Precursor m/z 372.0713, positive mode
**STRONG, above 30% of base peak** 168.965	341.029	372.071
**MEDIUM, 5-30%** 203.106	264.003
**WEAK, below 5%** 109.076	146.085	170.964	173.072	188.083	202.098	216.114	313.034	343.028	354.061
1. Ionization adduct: [M+H]+
2. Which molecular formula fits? C18H18BrN3O
3. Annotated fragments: 341.029 C17H14BrN2O+; 203.106 C11H13N3O+; 168.965 C7H6Br+
4. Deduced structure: Cc1ccc2nc(CN(C)Cc3ccc(Br)cc3)cc(=O)n2c1
5. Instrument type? Bruker timsTOF Pro 2
6. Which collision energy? 20 eV
7. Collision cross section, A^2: 176.8
